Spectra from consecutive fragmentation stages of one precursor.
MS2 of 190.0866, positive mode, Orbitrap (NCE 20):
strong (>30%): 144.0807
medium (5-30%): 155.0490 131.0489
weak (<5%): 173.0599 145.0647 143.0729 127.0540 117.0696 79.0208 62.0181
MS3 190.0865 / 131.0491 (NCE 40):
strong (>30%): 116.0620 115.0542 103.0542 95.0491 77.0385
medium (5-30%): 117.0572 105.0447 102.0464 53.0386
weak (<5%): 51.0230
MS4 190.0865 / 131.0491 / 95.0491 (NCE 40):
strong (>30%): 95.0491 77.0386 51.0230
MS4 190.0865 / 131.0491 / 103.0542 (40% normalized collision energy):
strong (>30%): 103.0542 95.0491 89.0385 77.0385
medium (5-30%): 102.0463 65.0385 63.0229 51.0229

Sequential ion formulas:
C11H12NO2+, minus C2H5NO gives C9H7O+, minus C3 gives C6H7O+
C11H12NO2+, minus C2H5NO gives C9H7O+, minus CO gives C8H7+
1. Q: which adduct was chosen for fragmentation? [M+H]+
2. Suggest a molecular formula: C11H11NO2
3. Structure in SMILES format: C#Cc1ccc(CC(N)C(=O)O)cc1
